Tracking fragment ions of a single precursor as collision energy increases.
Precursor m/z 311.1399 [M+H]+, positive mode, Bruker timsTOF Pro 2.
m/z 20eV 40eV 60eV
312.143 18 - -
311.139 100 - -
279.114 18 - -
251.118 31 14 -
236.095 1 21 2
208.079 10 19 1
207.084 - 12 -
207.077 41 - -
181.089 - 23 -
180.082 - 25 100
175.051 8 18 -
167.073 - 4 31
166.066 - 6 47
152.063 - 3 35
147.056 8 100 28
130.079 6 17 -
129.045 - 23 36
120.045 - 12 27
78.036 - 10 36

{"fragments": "279.114 C17H15N2O2+; 251.118 C16H15N2O+; 236.095 C15H12N2O+; 207.077 C10H11N2O3+; 175.051 C9H7N2O2+; 147.056 C8H7N2O+; 130.079 C10H10+; 129.045 C8H5N2+", "formula": "C18H18N2O3", "smiles": "COC(=O)c1ccc(C(=O)NC2CCC2c2ccccc2)cn1"}
